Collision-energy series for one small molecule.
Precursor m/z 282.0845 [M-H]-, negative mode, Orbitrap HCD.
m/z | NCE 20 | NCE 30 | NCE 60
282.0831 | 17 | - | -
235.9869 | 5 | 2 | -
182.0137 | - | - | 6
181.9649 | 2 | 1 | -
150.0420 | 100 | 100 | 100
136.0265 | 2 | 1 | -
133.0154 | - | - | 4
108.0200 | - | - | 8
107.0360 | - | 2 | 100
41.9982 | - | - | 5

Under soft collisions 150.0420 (C5H4N5O-) leads; under hard collisions 107.0360 (C4H3N4-) leads.
Q: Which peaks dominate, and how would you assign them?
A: 150.0420 C5H4N5O-, 107.0360 C4H3N4-
Q: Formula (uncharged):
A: C10H13N5O5
Q: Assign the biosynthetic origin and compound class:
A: Carbohydrates > Nucleosides > Purine nucleos(t)ides
Q: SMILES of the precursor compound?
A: Nc1[nH]c(=O)nc2c1ncn2C1OC(CO)C(O)C1O
Q: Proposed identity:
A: isoguanosine
Q: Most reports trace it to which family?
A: Euphorbiaceae
